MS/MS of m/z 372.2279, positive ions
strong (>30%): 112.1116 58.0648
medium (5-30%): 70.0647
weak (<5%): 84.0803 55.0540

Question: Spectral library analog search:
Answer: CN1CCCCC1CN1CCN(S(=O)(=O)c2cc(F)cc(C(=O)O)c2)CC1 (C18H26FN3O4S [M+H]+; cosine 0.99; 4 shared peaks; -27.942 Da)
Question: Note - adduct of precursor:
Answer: [M+H]+
Question: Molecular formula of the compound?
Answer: C21H29N3O3
Question: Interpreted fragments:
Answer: 112.1116 C7H14N+; 84.0803 C5H10N+; 70.0647 C4H8N+; 58.0648 C3H8N+
Question: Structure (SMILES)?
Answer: COc1cccc2cc(C(=O)N3CCN(CC4CCCCN4C)CC3)oc12
Question: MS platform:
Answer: Orbitrap ID-X
Question: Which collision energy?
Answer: 60% (normalized)
